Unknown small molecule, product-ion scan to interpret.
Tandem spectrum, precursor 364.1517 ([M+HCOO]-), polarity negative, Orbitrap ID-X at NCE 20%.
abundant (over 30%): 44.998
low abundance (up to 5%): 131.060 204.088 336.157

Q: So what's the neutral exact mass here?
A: 319.1545
Q: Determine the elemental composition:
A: C17H17N7
Q: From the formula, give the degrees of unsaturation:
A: 13
Q: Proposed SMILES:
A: n1(C2CN(c3cc(C)nc4ncnn34)C2)c(C)nc2ccccc21
